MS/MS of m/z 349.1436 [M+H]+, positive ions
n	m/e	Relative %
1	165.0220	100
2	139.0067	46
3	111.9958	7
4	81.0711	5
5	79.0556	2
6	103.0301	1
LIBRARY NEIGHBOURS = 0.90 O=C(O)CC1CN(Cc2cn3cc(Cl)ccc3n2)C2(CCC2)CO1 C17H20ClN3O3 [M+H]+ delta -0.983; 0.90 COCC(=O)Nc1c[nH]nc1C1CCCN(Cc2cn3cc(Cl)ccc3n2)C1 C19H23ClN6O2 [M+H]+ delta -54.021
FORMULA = C17H21ClN4O2
NAME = N-({6-chloroimidazo[1,2-a]pyridin-2-yl}methyl)-6-oxa-9-azaspiro[4.5]decane-9-carboxamide
SMILES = O=C(NCc1cn2cc(Cl)ccc2n1)N1CCOC2(CCCC2)C1
INSTRUMENT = Bruker timsTOF Pro 2
COLLISION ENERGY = 60 eV
CCS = 186.9
